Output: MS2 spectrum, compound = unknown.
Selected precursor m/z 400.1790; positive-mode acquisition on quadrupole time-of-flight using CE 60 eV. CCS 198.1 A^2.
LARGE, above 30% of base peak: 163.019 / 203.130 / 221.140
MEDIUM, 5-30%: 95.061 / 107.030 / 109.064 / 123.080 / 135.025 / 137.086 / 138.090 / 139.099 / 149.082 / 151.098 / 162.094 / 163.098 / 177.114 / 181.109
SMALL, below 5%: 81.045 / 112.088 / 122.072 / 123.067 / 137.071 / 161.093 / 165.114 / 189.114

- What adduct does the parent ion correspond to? [M+H]+
- Based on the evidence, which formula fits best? C20H22FN5O3
- Structure, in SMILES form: CN(C)c1cc(N2CC(O)CC2CNC(=O)c2coc3cc(F)ccc23)ncn1
